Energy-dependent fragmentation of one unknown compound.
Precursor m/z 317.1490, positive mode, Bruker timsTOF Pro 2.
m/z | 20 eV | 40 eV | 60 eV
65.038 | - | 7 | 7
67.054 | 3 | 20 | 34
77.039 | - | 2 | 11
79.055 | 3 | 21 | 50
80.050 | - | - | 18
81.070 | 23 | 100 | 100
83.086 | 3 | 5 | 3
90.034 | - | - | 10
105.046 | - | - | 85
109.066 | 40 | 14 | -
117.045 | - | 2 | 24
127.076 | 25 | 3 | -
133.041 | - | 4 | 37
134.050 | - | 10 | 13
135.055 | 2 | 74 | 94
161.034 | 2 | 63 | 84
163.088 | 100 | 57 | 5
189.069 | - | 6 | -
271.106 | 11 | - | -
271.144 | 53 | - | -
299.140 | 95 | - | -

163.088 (C9H11N2O+) dominates at low energy and 81.070 (C6H9+) at high energy.
Question: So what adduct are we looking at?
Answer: [M+H]+
Question: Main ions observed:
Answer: 299.140 C17H19N2O3+, 271.144 C16H19N2O2+, 163.088 C9H11N2O+, 161.034 C8H5N2O2+, 135.055 C7H7N2O+, 134.050 C7H6N2O+, 133.041 C7H5N2O+, 127.076 C7H11O2+
Question: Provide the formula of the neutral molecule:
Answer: C17H20N2O4
Question: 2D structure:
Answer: CCOc1ccc(C#N)cc1NC(=O)CC1(C(=O)O)CCCC1
